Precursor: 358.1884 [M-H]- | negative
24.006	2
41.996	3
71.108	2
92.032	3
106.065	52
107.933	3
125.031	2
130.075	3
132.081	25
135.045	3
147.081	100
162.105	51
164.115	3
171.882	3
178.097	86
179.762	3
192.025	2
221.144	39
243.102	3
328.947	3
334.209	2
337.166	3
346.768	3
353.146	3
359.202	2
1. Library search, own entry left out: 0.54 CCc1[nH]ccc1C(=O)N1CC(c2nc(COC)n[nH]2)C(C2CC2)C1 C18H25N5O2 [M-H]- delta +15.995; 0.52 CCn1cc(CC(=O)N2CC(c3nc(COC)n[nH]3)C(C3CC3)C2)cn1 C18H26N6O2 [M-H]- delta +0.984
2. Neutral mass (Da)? 359.1957
3. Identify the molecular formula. C18H25N5O3
4. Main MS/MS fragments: 178.097 C9H12N3O-; 162.105 C9H12N3-; 106.065 C7H8N-
5. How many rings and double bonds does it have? 9
6. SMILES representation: C(=O)(c1nc(CC)oc1C)N1CC(c2nc(COC)n[nH]2)C(C2CC2)C1
7. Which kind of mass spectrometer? Bruker timsTOF Pro 2
8. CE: 60 eV
9. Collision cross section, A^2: 204.8
